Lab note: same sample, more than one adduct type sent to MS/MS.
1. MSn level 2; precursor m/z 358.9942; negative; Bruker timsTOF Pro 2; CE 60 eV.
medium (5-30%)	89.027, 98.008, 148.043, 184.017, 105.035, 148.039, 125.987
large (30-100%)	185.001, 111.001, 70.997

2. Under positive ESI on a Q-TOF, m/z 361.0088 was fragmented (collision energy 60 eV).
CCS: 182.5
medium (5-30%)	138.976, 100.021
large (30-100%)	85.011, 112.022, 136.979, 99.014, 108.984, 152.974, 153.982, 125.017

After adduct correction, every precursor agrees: 360.0015 from 358.9942 as [M-H]-, 360.0015 from 361.0088 as [M+H]+.
1. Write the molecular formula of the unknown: C13H13ClN2O4S2
2. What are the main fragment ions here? from the [M+H]+ precursor, 152.974 C7H2ClO2+; 136.979 C7H2ClO+; 112.022 C5H6NS+; 108.984 C6H2Cl+; 99.014 C4H5NS+
3. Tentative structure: COC(=O)c1ccc(S(=O)(=O)NCCc2cscn2)cc1Cl
